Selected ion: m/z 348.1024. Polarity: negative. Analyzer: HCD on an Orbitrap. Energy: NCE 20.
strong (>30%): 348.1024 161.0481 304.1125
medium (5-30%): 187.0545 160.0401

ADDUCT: [M-H]-
NEUTRAL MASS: 349.1096
FORMULA: C16H19N3O4S
FRAGMENTS: 304.1125 C15H18N3O2S-, 187.0545 C7H11N2O2S-, 161.0481 C9H7NO2-
GROUPS: carboxylic acid; aniline nitrogen; sulfonamide; benzene ring; pyrazole
SMILES: CCn1nc(C)c(S(=O)(=O)N2CCc3cc(C(=O)O)ccc32)c1C
